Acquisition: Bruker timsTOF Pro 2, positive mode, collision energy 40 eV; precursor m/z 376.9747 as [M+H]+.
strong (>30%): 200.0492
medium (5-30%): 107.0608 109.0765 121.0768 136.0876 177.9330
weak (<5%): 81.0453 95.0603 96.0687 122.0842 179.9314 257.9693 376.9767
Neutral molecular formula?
C11H13BrN4O2S2
Which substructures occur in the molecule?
sulfonamide; imidazole; thiazole; aryl bromide
Structure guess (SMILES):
Cc1nc(S(=O)(=O)NC2CCn3ccnc3C2)sc1Br
